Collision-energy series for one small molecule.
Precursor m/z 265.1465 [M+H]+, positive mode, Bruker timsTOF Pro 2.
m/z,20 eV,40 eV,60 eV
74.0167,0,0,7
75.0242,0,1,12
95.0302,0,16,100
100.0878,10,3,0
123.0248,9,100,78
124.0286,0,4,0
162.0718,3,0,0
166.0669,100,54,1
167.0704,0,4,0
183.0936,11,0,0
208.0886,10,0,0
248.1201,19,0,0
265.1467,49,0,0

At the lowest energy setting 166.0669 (C9H9FNO+) is the base peak; at the highest, 95.0302 (C6H4F+) is.
What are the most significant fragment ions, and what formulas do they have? 248.1201 C13H15FN3O+, 208.0886 C10H11FN3O+, 166.0669 C9H9FNO+, 123.0248 C7H4FO+, 95.0302 C6H4F+. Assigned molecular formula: C13H17FN4O. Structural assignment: C=CCNC(N)=NCCNC(=O)c1ccc(F)cc1.
